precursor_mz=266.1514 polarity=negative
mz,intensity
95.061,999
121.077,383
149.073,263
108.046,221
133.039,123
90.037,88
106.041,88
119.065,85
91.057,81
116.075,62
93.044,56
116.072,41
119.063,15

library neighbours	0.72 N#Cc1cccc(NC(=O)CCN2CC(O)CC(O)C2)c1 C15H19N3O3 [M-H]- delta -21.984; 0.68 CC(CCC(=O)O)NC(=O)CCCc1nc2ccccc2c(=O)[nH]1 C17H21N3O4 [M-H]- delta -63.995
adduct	[M-H]-
formula	C13H21N3O3
fragments	149.073 C8H9N2O-; 133.039 C7H5N2O-; 121.077 C7H9N2-; 108.046 C6H6NO-; 95.061 C5H7N2-
rdbe	5
groups	carboxylic acid, amide, pyrazole
name	2-[2-(3,5-dimethyl-1H-pyrazol-1-yl)-N-propylpropanamido]acetic acid
smiles	CCCN(CC(=O)O)C(=O)C(C)n1nc(C)cc1C
instrument	Bruker timsTOF Pro 2
collision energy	60 eV
ccs	166.7
